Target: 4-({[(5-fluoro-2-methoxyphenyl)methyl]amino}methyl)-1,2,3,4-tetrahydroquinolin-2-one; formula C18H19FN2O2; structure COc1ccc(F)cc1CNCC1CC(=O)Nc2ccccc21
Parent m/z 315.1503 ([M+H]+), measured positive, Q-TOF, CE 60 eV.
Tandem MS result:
109.045 100 C7H6F+
83.029 31 C5H4F+
89.039 3 C7H5+
139.056 2 C8H8FO+
